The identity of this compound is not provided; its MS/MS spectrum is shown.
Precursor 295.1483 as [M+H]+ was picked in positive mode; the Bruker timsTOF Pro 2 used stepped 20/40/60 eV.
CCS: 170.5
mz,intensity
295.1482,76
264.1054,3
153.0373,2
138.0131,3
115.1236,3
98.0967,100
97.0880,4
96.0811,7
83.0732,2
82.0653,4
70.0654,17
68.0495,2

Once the [M+H]+ adduct is accounted for, M = 295.1483 - 1.0073 = 294.1410 Da.
Formula: C15H22N2O2S, +2.8 ppm, RDBE 6 (one of 24 candidates at 10 ppm).
How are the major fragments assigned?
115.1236 C6H15N2+, loss of C9H8O2S
98.0967 C6H12N+, loss of C9H11NO2S
97.0880 C6H11N+, loss of C9H12NO2S
96.0811 C6H10N+, loss of C9H13NO2S
82.0653 C5H8N+, loss of C10H15NO2S
70.0654 C4H8N+, loss of C11H15NO2S
Explained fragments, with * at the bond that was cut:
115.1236 *NC1CCCN(C)C1
98.0967 *C1CCCN(C)C1
97.0880 *C1CCCN(C)C1
96.0811 *C1CCCN(C)C1
Compound: COc1cccc(SCC(=O)NC2CCCN(C)C2)c1; Formula: C15H22N2O2S
